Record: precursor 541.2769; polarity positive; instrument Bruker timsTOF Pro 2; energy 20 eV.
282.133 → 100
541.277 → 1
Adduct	[2M+Na]+
Neutral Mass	259.1433
Formula	C13H17N5O
Fragments	282.133 C13H17N5NaO+
